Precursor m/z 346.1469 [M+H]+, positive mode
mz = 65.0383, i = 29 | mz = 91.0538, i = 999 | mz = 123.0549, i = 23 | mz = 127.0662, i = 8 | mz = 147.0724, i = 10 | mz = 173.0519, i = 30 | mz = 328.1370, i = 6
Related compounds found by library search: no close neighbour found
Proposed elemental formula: C17H17F2N5O
What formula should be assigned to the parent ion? C17H18F2N5O+
What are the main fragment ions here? 173.0519 C7H7F2N2O+, 91.0538 C7H7+
Diagnostic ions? 91.0538 = benzyl/tropylium
Structure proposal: Cc1nn(C(F)F)c(C)c1C(=O)Nc1ccn(Cc2ccccc2)n1
Instrument: Orbitrap ID-X
Collision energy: NCE 60%
